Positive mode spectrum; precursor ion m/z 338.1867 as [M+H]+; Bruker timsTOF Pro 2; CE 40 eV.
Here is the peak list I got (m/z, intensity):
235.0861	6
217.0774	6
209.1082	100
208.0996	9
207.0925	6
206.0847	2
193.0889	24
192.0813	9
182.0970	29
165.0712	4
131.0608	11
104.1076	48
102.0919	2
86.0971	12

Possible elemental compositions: C20H23N3O2 (+1.2 ppm), C13H28FN5S2 (+7.1 ppm), C8H20F5N9 (+9.6 ppm); 30 CHNOPSFCl formulas within 10 ppm
Candidate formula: C20H23N3O2
Double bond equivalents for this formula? 11
Give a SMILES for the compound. CCN(C(=O)Nc1c(-c2ccccc2)[nH]c2ccccc12)C(C)CO
